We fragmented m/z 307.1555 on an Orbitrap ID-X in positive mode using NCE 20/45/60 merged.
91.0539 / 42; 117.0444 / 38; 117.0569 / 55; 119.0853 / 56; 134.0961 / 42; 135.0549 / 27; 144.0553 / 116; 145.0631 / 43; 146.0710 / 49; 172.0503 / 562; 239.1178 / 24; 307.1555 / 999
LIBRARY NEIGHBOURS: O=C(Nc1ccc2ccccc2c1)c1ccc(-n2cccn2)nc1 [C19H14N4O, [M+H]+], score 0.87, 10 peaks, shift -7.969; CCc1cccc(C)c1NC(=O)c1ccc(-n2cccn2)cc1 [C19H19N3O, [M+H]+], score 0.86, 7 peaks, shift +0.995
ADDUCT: [M+H]+
NEUTRAL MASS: 306.1481
CANDIDATE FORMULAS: C10H20ClFN8 (-0.4 ppm), C18H18N4O (+0.5 ppm), C10H19F5N4O (+1.0 ppm), C12H23ClF4N2 (-1.2 ppm), C15H19FN4O2 (-3.2 ppm); 14 CHNOPSFCl formulas within 5 ppm
FORMULA: C18H18N4O
SMILES: Cc1cc(C)c(NC(=O)c2ccc(-n3cccn3)nc2)c(C)c1
